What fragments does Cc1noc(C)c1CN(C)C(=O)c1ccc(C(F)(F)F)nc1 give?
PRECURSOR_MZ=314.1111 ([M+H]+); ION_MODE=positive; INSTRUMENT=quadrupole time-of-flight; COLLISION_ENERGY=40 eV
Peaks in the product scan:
68.0499;30% [C4H6N+] 82.0653;26% [C5H8N+] 110.0604;28% [C6H8NO+] 128.0309;12% [C6H4F2N+] 146.0219;63% [C6H3F3N+] 157.0587;14% 174.0167;83% [C7H3F3NO+] 176.0325;14% [C7H5F3NO+] 185.0529;20% 187.0482;100% [C8H6F3N2+] 205.0593;32% [C8H8F3N2O+] 229.0587;21%.
Ion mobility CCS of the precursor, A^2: 172.7
